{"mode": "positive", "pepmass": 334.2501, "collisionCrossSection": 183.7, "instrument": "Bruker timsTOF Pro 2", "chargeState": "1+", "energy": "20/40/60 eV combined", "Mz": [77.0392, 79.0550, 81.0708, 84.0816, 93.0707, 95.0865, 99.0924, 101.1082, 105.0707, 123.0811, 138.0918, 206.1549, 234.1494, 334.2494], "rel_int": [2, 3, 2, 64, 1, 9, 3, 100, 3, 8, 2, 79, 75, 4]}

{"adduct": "[M+H]+", "formula": "C19H31N3O2", "smiles": "CN1CCN(C(=O)C2(NC(=O)C3CC3C3CCC3)CCCC2)CC1"}
